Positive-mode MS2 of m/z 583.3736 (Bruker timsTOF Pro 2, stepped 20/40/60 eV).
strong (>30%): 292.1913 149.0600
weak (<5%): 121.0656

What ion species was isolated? [2M+H]+
Exact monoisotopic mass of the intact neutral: 291.1834
Formula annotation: C17H25NO3
Translate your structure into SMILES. C(=O)(c1cccc(OCC)c1)N1CCOCC1CC(C)C
